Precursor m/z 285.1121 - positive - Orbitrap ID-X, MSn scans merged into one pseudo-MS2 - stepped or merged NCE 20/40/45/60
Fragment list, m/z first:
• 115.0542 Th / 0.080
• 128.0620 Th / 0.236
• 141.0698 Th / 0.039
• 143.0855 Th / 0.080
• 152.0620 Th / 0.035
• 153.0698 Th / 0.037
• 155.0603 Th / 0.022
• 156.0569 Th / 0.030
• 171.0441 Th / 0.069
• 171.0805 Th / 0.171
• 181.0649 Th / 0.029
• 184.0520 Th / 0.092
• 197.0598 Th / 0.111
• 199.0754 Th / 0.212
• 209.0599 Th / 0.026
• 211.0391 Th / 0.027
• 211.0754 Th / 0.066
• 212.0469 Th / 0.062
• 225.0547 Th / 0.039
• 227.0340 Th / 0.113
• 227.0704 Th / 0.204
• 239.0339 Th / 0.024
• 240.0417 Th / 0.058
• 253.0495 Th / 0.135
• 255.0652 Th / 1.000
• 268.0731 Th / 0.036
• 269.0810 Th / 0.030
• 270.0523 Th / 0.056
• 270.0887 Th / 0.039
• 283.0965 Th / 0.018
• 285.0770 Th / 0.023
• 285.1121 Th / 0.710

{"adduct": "[M+H]+", "candidate_formulas": "C17H16O4 (-0.1 ppm), C9H20N2O6S (+2.2 ppm), C12H19F3O2S (-3.4 ppm); 19 CHNOPSFCl formulas within 5 ppm", "formula": "C17H16O4", "class": "Phenylpropanoids and polyketides > Coumarins and derivatives > Furanocoumarins", "smiles": "o1ccc2c(OC)c3ccc(=O)oc3c(C(C)(C)C=C)c12", "name": "Furopinnarin", "main_genus": "Ruta"}
